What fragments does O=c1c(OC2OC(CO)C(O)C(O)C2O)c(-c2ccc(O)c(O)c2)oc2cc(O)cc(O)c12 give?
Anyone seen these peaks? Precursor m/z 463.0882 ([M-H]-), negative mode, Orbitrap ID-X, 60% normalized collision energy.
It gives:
Peak	mz	intensity
1	151.0034	174
2	163.0034	58
3	178.9982	45
4	227.0341	48
5	243.0288	183
6	255.0287	488
7	271.0234	1000
8	300.0259	320
